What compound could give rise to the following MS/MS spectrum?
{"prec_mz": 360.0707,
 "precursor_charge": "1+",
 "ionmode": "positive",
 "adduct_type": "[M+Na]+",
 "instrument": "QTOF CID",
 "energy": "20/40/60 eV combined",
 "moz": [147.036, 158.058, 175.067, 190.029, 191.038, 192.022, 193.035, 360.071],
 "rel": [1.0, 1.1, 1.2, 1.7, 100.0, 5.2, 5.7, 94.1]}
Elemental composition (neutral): C16H19NO3S2. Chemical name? 2-(4-ethoxybenzenesulfinyl)-N-[(5-methylthiophen-2-yl)methyl]acetamide. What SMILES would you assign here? C(NC(=O)CS(=O)c1ccc(OCC)cc1)c1ccc(C)s1.
